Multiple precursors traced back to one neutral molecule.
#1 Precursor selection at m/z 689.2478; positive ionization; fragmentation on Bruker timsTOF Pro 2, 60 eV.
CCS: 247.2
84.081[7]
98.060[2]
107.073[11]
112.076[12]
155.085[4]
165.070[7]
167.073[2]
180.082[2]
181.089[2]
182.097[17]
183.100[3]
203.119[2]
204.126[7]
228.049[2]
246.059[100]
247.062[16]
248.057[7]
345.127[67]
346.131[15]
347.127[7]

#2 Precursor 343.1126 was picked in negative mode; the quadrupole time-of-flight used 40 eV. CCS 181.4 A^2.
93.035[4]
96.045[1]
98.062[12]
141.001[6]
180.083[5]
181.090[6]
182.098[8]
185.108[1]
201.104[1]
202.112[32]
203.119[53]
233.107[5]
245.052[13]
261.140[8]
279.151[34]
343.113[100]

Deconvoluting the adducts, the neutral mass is 344.1203 from 689.2478 as [2M+H]+; 344.1199 from 343.1126 as [M-H]-.
{"formula": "C18H20N2O3S", "fragments": "from the [2M+H]+ precursor, 246.059 C13H12NO2S+, 204.126 C12H16N2O+, 112.076 C6H10NO+, 107.073 C7H9N+, 84.081 C5H10N+", "smiles": "C1CCC(=O)N(Cc2cccc(NS(=O)(=O)c3ccccc3)c2)C1", "name": "N-{3-[(2-oxopiperidin-1-yl)methyl]phenyl}benzenesulfonamide"}
